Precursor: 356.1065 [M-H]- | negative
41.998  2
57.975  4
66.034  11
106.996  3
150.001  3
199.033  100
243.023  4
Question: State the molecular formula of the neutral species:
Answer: C18H19N3O3S
Question: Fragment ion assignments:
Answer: 243.023 C12H7N2O2S-, 199.033 C11H7N2S-, 66.034 C4H4N-
Question: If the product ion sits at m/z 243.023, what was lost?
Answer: C6H11NO
Question: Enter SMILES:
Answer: CCC(C)C(NC(=O)c1ccc2nc(-n3cccc3)sc2c1)C(=O)O
Question: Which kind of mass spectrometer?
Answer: Orbitrap ID-X
Question: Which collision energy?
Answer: NCE 60
